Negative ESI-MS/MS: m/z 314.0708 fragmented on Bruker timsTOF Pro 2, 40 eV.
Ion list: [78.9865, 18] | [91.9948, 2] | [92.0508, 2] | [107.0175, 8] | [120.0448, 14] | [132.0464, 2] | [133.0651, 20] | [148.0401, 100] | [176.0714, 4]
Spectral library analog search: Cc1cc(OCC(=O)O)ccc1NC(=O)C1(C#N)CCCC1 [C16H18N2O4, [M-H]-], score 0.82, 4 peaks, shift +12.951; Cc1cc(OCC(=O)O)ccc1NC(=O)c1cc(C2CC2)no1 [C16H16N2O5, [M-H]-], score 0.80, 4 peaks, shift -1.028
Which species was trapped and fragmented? [M-H]-
Suggest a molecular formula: C13H17NO6S
Can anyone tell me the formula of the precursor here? C13H16NO6S-
For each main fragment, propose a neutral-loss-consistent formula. 148.0401 C8H6NO2-; 133.0651 C9H9O-; 78.9865 CH3O2S-
Which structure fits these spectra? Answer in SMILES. Cc1cc(OCC(=O)O)ccc1NC(=O)C(C)S(C)(=O)=O
Compound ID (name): 2-[4-(2-methanesulfonylpropanamido)-3-methylphenoxy]acetic acid
